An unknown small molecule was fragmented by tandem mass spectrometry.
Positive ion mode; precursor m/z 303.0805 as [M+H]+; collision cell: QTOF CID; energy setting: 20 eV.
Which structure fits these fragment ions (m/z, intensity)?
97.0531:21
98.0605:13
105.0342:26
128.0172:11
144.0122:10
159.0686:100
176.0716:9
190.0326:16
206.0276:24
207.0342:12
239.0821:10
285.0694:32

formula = C15H14N2O3S
smiles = Cc1cc(CS(=O)Cc2cc(-c3ccccc3)on2)no1
name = 3-{[(5-methyl-1,2-oxazol-3-yl)methanesulfinyl]methyl}-5-phenyl-1,2-oxazole
